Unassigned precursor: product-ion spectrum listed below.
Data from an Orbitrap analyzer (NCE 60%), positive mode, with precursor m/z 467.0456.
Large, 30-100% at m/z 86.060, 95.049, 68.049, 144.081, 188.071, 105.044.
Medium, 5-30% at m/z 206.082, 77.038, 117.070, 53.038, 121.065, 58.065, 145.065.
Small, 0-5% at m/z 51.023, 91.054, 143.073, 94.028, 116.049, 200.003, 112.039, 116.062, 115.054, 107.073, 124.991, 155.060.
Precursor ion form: [M+H]+. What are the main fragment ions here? 95.049 C6H7O+, 86.060 C4H8NO+, 68.049 C4H6N+. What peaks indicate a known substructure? 77.038 = phenyl. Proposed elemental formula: C19H19IN2O4. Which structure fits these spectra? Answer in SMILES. Cc1cc(I)ccc1NC(=O)C1CC(O)CN1C(=O)Oc1ccccc1.
